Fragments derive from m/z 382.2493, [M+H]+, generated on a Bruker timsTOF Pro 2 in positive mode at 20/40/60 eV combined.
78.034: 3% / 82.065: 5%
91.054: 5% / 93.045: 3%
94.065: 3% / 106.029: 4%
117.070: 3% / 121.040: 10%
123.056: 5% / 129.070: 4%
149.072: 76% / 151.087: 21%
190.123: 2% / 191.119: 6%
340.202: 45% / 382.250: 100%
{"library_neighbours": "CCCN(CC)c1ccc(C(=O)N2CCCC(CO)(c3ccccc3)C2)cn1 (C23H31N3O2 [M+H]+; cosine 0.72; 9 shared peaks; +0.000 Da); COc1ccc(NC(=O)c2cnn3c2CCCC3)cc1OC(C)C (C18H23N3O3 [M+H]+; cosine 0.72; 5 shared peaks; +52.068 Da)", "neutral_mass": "381.2416", "formula": "C23H31N3O2", "precursor_ion": "C23H32N3O2+", "neutral_losses": "C3H6 (propene) to 340.202", "rdbe": "10", "smiles": "OCC1CN(C(=O)c2ccc(N(CC)C(C)C)nc2)CCC1c1ccccc1"}
